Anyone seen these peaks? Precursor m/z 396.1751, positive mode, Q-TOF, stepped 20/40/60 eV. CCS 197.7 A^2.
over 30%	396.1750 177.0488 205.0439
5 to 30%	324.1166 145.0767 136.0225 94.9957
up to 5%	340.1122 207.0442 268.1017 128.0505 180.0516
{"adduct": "[M+H]+", "formula": "C22H25N3O2S", "rdbe": "12", "smiles": "Cc1nc(C)c2c(C)c(C(=O)N3CC(c4ccccc4)OCC3(C)C)sc2n1", "name": "5,5-dimethyl-2-phenyl-4-{2,4,5-trimethylthieno[2,3-d]pyrimidine-6-carbonyl}morpholine"}
